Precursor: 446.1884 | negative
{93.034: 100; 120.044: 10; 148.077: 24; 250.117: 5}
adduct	[M+HCOO]-
candidate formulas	C15H30F2N3O5P (+2.7 ppm), C22H25F2N3O2 (-3.2 ppm), C13H28FN5O8 (-5.0 ppm), C22H28ClN3O2 (+8.0 ppm); 81 CHNOPSFCl formulas within 10 ppm
formula	C22H25F2N3O2
smiles	O=C(NC1CCN(Cc2ccc(F)c(F)c2)CC1)NC1CCOc2ccccc21
instrument	Bruker timsTOF Pro 2
collision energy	60 eV
ccs	213.4
